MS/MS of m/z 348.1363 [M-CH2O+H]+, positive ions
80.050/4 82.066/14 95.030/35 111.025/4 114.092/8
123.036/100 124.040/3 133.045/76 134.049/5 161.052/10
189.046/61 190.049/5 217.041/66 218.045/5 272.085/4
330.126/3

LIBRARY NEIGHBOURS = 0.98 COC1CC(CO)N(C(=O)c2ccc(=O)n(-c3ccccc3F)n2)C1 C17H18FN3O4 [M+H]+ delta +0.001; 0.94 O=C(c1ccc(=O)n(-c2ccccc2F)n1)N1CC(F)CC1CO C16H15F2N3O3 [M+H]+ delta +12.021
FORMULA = C18H23N3O4S
PRECURSOR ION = C17H22N3O3S+
FRAGMENTS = 161.052 C6H11NO2S+; 133.045 C4H9N2OS+; 123.036 C3H9NO2S+; 82.066 C5H8N+; 80.050 C5H6N+
GROUPS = amide; tertiary amine; sulfonamide; benzene ring; piperazine; furan
SMILES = Cc1ccc(CCN2CCN(S(=O)(=O)c3ccc(C(N)=O)o3)CC2)cc1
INSTRUMENT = Bruker timsTOF Pro 2
COLLISION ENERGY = 40 eV
CCS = 180.2
